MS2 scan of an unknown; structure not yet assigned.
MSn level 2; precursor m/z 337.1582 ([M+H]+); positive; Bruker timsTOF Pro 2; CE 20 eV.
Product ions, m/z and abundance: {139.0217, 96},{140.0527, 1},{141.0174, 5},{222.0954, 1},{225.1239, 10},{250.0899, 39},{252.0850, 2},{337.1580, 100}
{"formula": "C17H24N2O3S", "smiles": "Cc1cc(C(=O)N2CCCC(C(=O)N3CCOCC3)C2)c(C)s1"}
